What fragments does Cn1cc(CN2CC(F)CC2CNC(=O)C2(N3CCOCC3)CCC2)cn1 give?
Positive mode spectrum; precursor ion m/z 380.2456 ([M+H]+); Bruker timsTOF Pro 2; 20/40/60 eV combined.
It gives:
380.246 912 C19H31FN5O2+
293.178 25 C15H22FN4O+
284.178 148 C14H23FN3O2+
199.125 60 C10H16FN2O+
168.102 27 C9H14NO2+
140.108 337 C8H14NO+
138.092 81
112.076 92 C6H10NO+
95.061 999 C5H7N2+
